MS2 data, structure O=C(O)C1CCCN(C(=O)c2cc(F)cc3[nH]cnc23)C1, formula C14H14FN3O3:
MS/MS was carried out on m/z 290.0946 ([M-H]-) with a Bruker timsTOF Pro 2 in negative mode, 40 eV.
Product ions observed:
115.0297 6
134.0282 10
135.0363 100
148.0435 4
160.0314 6
178.0426 27
190.0420 4
191.0510 10
204.0578 3
246.1064 44
CCS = 161.7
